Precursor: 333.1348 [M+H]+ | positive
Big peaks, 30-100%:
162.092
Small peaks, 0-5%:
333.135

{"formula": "C19H16N4O2", "fragments": "162.092 C10H12NO+", "smiles": "N#Cc1ccc(-c2nnc(CN3CCOc4ccccc4C3)o2)cc1", "instrument": "Bruker timsTOF Pro 2", "collision_energy": "20 eV", "ccs": "187.4"}
